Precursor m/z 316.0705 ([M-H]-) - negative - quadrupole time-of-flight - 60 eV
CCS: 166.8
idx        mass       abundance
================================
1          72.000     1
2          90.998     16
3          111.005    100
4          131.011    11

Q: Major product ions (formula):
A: 131.011 C6H2F3-, 111.005 C6HF2-, 90.998 C6F-
Q: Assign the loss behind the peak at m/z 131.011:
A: C10H7N3O
Q: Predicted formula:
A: C16H10F3N3O
Q: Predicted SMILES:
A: O=C(Nc1ccnn1-c1ccccc1)c1c(F)cc(F)cc1F
